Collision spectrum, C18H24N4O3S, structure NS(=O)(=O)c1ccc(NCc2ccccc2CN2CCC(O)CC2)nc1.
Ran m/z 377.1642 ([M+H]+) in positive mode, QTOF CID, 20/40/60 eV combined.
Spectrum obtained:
dominant (30-100%): 377.1643,276.0810 | intermediate (5-30%): 105.0709,204.1396,157.0080,274.0653,195.0923,103.0550
Ion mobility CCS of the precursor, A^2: 187.5
